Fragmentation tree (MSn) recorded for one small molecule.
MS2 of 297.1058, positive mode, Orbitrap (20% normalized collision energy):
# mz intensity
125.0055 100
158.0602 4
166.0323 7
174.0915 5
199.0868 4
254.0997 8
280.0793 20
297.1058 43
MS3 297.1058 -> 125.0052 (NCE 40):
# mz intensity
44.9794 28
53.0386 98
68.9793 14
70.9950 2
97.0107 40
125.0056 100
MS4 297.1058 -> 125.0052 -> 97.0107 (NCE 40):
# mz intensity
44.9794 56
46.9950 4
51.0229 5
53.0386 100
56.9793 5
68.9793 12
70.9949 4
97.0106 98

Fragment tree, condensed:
C17H17N2OS+ -(C11H12N2)-> C6H5OS+ -(CO)-> C5H5S+
- What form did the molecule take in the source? [M+H-H2O]+
- Formula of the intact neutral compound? C17H18N2O2S
- What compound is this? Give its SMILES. Cc1csc(C(=O)NCC(O)c2cn(C)c3ccccc23)c1
